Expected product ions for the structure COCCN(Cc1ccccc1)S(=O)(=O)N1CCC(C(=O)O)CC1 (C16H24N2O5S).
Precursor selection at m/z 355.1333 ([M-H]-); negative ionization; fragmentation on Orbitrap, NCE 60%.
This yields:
- 41.998 5
- 63.962 95 <O2S->
- 64.970 100 <HO2S->
- 79.957 8 <O3S->
- 79.981 5 <H2NO2S->
- 110.061 8 <C6H8NO->
- 128.072 11 <C6H10NO2->
- 148.044 5 <C5H10NO2S->
